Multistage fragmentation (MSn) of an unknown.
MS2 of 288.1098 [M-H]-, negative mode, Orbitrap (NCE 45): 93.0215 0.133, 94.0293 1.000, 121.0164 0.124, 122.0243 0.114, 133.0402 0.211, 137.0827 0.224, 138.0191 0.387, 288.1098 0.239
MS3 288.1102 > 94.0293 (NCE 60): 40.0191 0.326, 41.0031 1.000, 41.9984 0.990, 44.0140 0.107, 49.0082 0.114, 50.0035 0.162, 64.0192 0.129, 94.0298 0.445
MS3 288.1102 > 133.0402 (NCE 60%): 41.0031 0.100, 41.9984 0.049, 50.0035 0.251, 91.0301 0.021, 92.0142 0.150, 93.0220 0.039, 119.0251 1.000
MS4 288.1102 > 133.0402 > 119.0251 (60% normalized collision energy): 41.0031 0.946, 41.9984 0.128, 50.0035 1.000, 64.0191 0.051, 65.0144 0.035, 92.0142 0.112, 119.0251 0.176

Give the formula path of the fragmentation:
C13H14N5O3- -(C8H10N4O2)-> C5H4NO-
C13H14N5O3- -(C6H9N3O2)-> C7H5N2O- -(CH2)-> C6H3N2O-
FORMULA: C13H15N5O3
SMILES: Cn1ncnc1C1COCCN1C(=O)c1ccc(=O)[nH]c1
